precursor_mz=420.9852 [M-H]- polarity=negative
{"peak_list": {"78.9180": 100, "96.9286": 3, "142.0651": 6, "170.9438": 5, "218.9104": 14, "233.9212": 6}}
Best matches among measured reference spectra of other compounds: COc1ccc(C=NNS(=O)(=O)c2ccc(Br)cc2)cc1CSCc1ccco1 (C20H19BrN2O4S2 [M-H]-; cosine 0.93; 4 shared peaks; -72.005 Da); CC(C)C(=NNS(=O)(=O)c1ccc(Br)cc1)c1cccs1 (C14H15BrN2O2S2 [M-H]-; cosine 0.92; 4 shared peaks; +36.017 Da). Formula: C17H15BrN2O4S. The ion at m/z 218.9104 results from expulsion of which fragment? C11H10N2O2. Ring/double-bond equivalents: 11. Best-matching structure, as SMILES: O=C(O)C(Cc1c[nH]c2ccccc12)NS(=O)(=O)c1ccc(Br)cc1. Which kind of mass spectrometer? Orbitrap ID-X. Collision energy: 60% (normalized).
